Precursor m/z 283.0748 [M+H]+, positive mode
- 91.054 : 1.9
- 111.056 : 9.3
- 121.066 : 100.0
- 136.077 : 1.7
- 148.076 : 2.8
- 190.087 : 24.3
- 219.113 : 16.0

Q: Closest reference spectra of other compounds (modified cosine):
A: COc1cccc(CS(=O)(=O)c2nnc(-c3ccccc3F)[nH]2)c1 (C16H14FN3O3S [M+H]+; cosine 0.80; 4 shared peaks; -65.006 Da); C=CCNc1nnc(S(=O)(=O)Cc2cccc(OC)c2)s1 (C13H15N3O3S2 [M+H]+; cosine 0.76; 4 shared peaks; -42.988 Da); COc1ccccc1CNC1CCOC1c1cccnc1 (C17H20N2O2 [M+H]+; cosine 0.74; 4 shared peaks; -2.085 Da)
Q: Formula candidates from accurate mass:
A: C12H14N2O4S (+0.3 ppm), C12H11F5O2 (-1.4 ppm), C16H6N6 (+7.5 ppm), C12H11FN2O5 (+8.2 ppm), C11H17Cl2FN2O (-9.5 ppm); 46 CHNOPSFCl formulas within 10 ppm
Q: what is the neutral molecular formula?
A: C12H14N2O4S
Q: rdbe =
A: 7
Q: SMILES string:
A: O=S(=O)(Cc1cccc(OC)c1)Nc1cc(C)on1
Q: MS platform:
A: Bruker timsTOF Pro 2
Q: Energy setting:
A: 20 eV
Q: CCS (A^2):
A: 155.2
